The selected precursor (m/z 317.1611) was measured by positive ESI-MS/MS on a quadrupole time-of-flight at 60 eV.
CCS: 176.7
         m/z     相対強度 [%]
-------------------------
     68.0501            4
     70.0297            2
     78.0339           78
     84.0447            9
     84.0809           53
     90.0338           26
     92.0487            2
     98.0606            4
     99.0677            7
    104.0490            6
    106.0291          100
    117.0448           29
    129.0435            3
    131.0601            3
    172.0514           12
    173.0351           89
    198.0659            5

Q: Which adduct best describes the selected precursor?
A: [M+H]+
Q: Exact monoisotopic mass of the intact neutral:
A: 316.1535
Q: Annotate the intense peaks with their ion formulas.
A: 173.0351 C9H5N2O2+, 106.0291 C6H4NO+, 78.0339 C5H4N+
Q: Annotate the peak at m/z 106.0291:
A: C6H4NO+
Q: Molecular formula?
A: C16H20N4O3
Q: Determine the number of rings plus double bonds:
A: 9
Q: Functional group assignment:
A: amide, tertiary amine, pyridine, morpholine
Q: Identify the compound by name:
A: dimethyl({4-[5-(pyridin-4-yl)-1,2-oxazole-3-carbonyl]morpholin-2-yl}methyl)amine
Q: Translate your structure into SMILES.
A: CN(C)CC1CN(C(=O)c2cc(-c3ccncc3)on2)CCO1
